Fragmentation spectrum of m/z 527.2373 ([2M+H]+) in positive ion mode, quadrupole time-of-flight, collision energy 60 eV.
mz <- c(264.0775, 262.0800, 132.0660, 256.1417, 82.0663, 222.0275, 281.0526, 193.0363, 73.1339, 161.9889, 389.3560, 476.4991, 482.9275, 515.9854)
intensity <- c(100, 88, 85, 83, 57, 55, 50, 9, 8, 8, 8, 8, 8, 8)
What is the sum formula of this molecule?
C14H17NO4
MS2 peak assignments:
132.0660 C5H10NO3+; 82.0663 C5H8N+
Which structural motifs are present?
carboxylic acid, amide, benzene ring
Tentative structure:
C1CC(NC(=O)Cc2ccc(C)cc2)C(C(=O)O)O1
